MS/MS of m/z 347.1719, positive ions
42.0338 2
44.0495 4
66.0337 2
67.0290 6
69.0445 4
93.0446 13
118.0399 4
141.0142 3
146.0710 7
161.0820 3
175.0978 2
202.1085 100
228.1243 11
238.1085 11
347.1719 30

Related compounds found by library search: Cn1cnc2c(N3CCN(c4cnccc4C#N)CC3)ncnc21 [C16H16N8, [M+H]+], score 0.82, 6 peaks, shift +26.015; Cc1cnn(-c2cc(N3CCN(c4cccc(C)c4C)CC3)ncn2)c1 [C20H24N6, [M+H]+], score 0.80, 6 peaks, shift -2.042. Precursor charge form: [M+H]+. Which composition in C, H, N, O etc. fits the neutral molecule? C18H18N8. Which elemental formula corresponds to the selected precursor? C18H19N8+. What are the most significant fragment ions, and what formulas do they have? 228.1243 C12H14N5+, 202.1085 C10H12N5+, 93.0446 C5H5N2+. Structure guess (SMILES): Cc1nc(N2CCN(c3cnccc3C#N)CC2)cc(-n2cccn2)n1. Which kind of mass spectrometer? Orbitrap ID-X, MSn scans merged into one pseudo-MS2. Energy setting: NCE 20/40/45/60 merged.
